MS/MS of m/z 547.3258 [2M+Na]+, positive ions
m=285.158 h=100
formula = C15H22N2O2
fragments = 285.158 C15H22N2NaO2+
instrument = Bruker timsTOF Pro 2
collision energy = 20/40/60 eV combined
ccs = 224.9
